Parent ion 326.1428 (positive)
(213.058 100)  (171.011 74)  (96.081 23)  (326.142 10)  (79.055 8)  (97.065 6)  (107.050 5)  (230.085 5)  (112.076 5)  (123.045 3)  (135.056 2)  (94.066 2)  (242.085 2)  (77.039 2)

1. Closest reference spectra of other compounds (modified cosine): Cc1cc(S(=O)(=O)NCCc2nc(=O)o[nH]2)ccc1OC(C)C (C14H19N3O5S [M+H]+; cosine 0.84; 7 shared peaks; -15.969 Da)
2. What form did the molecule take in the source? [M+H]+
3. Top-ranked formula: C16H23NO4S
4. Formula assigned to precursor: C16H24NO4S+
5. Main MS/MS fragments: 213.058 C10H13O3S+, 171.011 C7H7O3S+, 96.081 C6H10N+
6. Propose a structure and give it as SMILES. Cc1cc(S(=O)(=O)N2CC3C(CO)C3C2)ccc1OC(C)C
7. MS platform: Bruker timsTOF Pro 2
8. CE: 20 eV
9. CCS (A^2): 181.1
